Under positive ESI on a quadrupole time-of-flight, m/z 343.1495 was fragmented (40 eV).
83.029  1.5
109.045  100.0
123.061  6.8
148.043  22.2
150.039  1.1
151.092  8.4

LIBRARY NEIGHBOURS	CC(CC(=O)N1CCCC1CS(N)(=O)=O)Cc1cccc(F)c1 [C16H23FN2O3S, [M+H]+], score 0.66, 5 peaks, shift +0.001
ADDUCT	[M+H]+
NEUTRAL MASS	342.1413
FORMULA	C16H23FN2O3S
SMILES	CC(C)C(NC(=O)CN1CCS(=O)(=O)CC1)c1ccc(F)cc1
